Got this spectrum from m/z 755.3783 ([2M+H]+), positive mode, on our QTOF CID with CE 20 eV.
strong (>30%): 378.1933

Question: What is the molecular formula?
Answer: C21H23N5O2
Question: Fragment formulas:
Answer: 378.1933 C21H24N5O2+
